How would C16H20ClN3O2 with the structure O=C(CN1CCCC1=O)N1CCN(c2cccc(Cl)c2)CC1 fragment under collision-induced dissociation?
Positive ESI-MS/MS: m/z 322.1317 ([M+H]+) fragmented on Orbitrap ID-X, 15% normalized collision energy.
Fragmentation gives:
>30%: 126.054 [C6H8NO2+], 322.131 [C16H21ClN3O2+]. 5-30%: 98.060 [C5H8NO+], 197.084 [C10H14ClN2+].
